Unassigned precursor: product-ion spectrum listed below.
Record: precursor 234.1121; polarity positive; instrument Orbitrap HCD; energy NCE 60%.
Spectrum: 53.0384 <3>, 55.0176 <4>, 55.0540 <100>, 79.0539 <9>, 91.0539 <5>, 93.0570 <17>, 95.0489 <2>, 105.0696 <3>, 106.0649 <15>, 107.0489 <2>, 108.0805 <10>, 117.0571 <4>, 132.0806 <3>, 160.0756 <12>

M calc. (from [M+H]+): 234.1121 - 1.0073 = 233.1048 Da
Got 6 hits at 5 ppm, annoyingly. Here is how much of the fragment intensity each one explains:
C11H17F2NS -0.7 ppm, 85%
C13H15NO3 -1.6 ppm, 100%
C7H16N5O2P +2.8 ppm, 100%
Rather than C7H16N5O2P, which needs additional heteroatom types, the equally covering C13H15NO3 is selected (-1.6 ppm, RDBE 7).
The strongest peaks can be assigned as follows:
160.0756 C10H10NO+, loss of C3H6O2
117.0571 C8H7N+, loss of C5H9O3
108.0805 C7H10N+, loss of C6H6O3
106.0649 C7H8N+, loss of C6H8O3
93.0570 C6H7N+, loss of C7H9O3
91.0539 C7H7+, loss of C6H9NO3
79.0539 C6H7+, loss of C7H9NO3
55.0540 C4H7+, loss of C9H9NO3
55.0176 C3H3O+, loss of C10H13NO2
Rough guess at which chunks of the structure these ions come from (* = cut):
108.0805 *Nc1ccc(C)c(*)c1
106.0649 *Nc1ccc(C)c(*)c1
91.0539 *c1ccc(C)c(*)c1
55.0540 *C1CCC1
All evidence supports C13H15NO3 with the connectivity Cc1ccc(NC(=O)C2CCC2)cc1C(=O)O.
